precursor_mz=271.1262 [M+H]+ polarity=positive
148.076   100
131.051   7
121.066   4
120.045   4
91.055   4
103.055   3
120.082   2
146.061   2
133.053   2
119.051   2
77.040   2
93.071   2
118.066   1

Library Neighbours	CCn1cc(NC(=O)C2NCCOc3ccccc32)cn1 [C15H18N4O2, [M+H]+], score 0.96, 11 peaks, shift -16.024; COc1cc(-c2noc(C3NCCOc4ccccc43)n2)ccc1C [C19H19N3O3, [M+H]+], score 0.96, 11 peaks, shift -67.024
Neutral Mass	270.1180
Formula	C13H16F2N2O2
Smiles	CC(F)(F)CNC(=O)C1NCCOc2ccccc21
Name	N-(2,2-difluoropropyl)-2,3,4,5-tetrahydro-1,4-benzoxazepine-5-carboxamide
Instrument	Bruker timsTOF Pro 2
Collision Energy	40 eV
Ccs	158.9
